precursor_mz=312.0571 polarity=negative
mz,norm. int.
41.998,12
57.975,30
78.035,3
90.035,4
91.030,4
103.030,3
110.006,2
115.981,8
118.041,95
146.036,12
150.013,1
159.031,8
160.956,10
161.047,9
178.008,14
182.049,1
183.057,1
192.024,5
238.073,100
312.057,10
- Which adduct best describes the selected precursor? [M-H]-
- From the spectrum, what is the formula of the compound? C14H11N5O2S
- Annotated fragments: 178.008 C7H4N3OS-, 118.041 C6H4N3-, 57.975 CNS-
- Please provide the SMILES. O=C(CSc1nnc(-c2cccnc2)o1)Nc1ccccn1
- Instrument: Orbitrap ID-X, MSn scans merged into one pseudo-MS2
- Energy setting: stepped or merged NCE 20/30/40/60
